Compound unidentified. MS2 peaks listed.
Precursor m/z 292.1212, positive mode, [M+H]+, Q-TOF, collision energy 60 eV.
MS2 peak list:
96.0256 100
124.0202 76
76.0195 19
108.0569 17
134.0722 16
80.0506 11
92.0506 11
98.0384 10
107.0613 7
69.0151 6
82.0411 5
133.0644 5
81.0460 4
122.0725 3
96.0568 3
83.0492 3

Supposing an [M+H]+ ion, M works out to 292.1212 - 1.0073 = 291.1139 Da.
Filtering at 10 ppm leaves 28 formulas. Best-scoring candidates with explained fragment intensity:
C10H15F2N5O3 -1.3 ppm, 100%
C13H14FN5O2 +2.6 ppm, 100%
C11H19FN3O3P -3.0 ppm, 100%
C8H15ClFN9 +5.6 ppm, 100%
Equally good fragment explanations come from C13H14FN5O2 and C10H15F2N5O3. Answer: C13H14FN5O2, with +2.6 ppm error and RDBE 9.
Taking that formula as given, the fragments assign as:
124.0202 C6H3FNO+, loss of C7H12N4O
98.0384 C5H5FN+, loss of C8H10N4O2
96.0256 C5H3FN+, loss of C8H12N4O2
Fragment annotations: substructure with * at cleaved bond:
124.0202 *C(=O)c1ccncc1F
98.0384 *c1ccncc1F
96.0256 *c1ccncc1F
Spectrum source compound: c1nccc(C(=O)NCC2CCC(c3ncn[nH]3)O2)c1F, C13H14FN5O2.
